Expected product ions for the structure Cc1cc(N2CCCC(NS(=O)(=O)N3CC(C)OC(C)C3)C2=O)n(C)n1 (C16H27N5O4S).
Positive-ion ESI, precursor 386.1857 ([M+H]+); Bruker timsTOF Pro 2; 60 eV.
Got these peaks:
* 95.0611 12%
* 110.0724 26%
* 112.0875 39%
* 113.0715 27%
* 124.0876 100%
* 138.0669 15%
* 164.1192 15%
* 179.1302 27%
Collision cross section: 191.8
